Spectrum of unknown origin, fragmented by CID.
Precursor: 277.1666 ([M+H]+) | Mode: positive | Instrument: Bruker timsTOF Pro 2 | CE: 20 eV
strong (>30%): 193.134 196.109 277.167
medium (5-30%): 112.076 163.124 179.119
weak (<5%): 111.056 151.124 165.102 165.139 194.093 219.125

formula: C14H20N4O2
smiles: Cc1nnc(C2CN(CC3(C#N)CCC3)CC(C)O2)o1
